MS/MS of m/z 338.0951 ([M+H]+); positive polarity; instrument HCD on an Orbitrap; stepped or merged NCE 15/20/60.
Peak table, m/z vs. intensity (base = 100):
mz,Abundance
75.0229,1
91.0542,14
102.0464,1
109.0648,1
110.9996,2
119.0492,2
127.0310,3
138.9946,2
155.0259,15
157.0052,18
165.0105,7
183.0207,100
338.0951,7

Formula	C17H17ClFNO3
Smiles	OC(CNCc1cc(Cl)c2c(c1)OCCO2)c1ccccc1F
